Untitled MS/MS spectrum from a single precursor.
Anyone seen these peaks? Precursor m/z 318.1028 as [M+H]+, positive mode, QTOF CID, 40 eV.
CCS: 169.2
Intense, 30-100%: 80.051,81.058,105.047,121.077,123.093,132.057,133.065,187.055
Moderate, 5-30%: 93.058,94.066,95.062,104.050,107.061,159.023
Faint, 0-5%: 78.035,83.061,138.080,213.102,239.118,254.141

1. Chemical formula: C14H15N5O2S
2. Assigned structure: Cn1nc(C2CC2)cc1S(=O)(=O)Nc1cccc2[nH]ncc12
